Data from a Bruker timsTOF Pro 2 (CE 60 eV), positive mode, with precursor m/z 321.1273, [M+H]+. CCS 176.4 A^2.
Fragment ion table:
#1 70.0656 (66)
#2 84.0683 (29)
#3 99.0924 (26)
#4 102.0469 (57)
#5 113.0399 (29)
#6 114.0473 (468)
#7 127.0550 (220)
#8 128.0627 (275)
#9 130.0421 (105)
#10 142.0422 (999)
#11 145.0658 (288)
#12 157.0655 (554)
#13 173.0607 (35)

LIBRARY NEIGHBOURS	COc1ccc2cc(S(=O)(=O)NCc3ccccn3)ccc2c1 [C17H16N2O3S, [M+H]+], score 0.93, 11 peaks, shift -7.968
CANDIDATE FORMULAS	C16H20N2O3S (+1.7 ppm), C11H20F4N2O2S (+5.8 ppm), C9H17FN8O2S (+6.6 ppm); 55 CHNOPSFCl formulas within 10 ppm
FORMULA	C16H20N2O3S
FRAGMENTS	157.0655 C11H9O+; 145.0658 C10H9O+; 142.0422 C10H6O+; 128.0627 C10H8+; 114.0473 C9H6+
SMILES	COc1ccc2cc(S(=O)(=O)N3CCN(C)CC3)ccc2c1
